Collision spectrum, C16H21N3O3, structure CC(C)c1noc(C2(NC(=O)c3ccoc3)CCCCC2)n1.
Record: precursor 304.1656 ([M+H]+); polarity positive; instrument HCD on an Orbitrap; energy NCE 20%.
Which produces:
major (30-100%): m/z 192.102 193.133 304.166
moderate (5-30%): m/z 95.012 112.039
minor (0-5%): m/z 81.069 98.096 109.064
